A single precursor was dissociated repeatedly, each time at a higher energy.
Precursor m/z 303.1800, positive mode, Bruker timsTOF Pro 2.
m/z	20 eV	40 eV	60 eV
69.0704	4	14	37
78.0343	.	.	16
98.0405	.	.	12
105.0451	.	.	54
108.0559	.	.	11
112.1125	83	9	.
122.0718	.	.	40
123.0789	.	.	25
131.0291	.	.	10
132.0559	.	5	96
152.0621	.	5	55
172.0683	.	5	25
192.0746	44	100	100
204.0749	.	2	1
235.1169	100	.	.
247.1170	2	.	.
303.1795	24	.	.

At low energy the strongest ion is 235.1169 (C9H14F3N4+), but at high energy 192.0746 (C7H9F3N3+) outgrows it.
Q: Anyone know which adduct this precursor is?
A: [M+H]+
Q: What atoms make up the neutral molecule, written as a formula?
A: C14H21F3N4
Q: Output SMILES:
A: CC(C)=CCN(C)Cc1nnc2n1CCCC2C(F)(F)F
